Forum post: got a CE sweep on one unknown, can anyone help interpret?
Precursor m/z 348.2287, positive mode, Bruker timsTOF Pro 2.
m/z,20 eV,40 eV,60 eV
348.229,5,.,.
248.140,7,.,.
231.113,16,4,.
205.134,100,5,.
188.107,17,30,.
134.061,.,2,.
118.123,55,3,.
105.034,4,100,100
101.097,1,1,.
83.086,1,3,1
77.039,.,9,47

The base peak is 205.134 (C12H17N2O+) when the collision energy is low and 105.034 (C7H5O+) when it is high.
1. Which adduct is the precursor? [M+H]+
2. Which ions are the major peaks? 231.113 C13H15N2O2+, 205.134 C12H17N2O+, 188.107 C12H14NO+, 118.123 C6H16NO+, 105.034 C7H5O+, 77.039 C6H5+
3. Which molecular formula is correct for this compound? C19H29N3O3
4. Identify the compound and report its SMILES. CC(C)C(C)(CO)NC(=O)NC1CCN(C(=O)c2ccccc2)CC1
5. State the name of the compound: 1-(1-benzoylpiperidin-4-yl)-3-(1-hydroxy-2,3-dimethylbutan-2-yl)urea
